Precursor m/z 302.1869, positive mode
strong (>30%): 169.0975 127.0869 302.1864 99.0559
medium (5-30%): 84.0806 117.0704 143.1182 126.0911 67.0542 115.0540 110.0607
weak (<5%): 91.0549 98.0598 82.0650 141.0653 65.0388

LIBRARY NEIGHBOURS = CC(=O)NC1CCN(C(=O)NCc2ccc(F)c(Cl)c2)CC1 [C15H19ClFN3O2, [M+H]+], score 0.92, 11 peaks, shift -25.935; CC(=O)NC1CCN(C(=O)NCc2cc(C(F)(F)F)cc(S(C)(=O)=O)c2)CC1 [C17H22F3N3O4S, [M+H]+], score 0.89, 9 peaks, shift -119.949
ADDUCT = [M+H]+
NEUTRAL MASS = 301.1790
CANDIDATE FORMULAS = C14H24FN3O3 (-1.8 ppm), C17H23N3O2 (+2.0 ppm), C15H28NO3P (-3.5 ppm), C10H20FN9O (+7.1 ppm); 14 CHNOPSFCl formulas within 10 ppm
FORMULA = C17H23N3O2
FRAGMENTS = 169.0975 C8H13N2O2+; 127.0869 C6H11N2O+; 99.0559 C4H7N2O+
DIAGNOSTIC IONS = 91.0549 = benzyl/tropylium, 84.0806 = tetrahydropyridinium (piperidine type)
SMILES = O=C(C)NC1CCN(C(=O)NC2CC2c2ccccc2)CC1
NAME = 4-acetamido-N-(2-phenylcyclopropyl)piperidine-1-carboxamide
INSTRUMENT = Bruker timsTOF Pro 2
COLLISION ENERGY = stepped 20/40/60 eV
CCS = 171.9
